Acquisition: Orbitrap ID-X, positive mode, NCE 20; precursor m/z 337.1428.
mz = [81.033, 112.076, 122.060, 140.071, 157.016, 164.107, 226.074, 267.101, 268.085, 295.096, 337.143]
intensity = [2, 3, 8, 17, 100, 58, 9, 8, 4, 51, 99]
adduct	[M+H]+
formula	C16H21ClN4O2
groups	amide, pyrrolidine, pyrazole, aryl chloride
smiles	CCn1ncc(Cl)c1C(=O)N1CCCC1c1cc(C(C)C)no1
name	5-[1-(4-CHLORO-1-ETHYL-1H-PYRAZOLE-5-CARBONYL)PYRROLIDIN-2-YL]-3-(PROPAN-2-YL)-1,2-OXAZOLE
